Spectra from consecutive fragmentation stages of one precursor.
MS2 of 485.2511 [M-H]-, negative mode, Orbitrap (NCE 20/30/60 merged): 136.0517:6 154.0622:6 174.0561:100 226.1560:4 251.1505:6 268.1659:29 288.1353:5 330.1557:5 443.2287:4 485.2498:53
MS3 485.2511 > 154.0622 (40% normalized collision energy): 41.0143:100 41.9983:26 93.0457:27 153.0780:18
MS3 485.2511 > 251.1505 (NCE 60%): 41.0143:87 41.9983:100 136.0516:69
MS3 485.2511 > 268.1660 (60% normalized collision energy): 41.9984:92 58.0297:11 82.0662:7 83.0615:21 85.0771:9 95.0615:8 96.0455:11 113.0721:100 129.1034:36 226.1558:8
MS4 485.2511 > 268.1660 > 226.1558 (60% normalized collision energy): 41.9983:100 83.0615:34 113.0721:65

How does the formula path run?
C24H33N6O5- -(C12H14N2O3)-> C12H19N4O2-
C24H33N6O5- -(C11H11N3O2)-> C13H22N3O3- -(C2H2O)-> C11H20N3O2-
{"formula": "C24H34N6O5", "smiles": "CC(=O)NC(CC(C)C)C(=O)NC(CCCN=C(N)N)C(=O)Nc1ccc2c(C)cc(=O)oc2c1", "name": "Ac-Leu-Arg-AMC"}
